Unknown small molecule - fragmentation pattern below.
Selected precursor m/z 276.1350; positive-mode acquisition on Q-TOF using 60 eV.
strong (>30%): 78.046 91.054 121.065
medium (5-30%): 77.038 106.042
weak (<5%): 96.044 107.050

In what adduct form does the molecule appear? [M+H]+. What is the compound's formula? C14H17N3O3. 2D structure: N(Cc1cc(C)no1)C(=O)NCc1cccc(OC)c1. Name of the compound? 1-[(3-methoxyphenyl)methyl]-3-[(3-methyl-1,2-oxazol-5-yl)methyl]urea.
